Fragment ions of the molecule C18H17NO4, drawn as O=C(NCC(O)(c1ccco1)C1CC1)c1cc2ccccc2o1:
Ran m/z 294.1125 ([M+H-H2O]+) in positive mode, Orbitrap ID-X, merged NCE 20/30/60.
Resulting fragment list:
strong (>30%): 89.0382 [C7H5+] 145.0282 [C9H5O2+]
medium (5-30%): 105.0696 [C8H9+] 133.0647 [C9H9O+] 176.0706 [C10H10NO2+] 266.1176 [C17H16NO2+] 294.1126 [C18H16NO3+]
weak (<5%): 79.0539 [C6H7+] 103.0539 [C8H7+] 123.0802 [C8H11O+] 132.0807 [C9H10N+] 148.0756 [C9H10NO+] 151.0752 [C9H11O2+] 162.0549 [C9H8NO2+] 183.0805 276.1019 [C18H14NO2+]
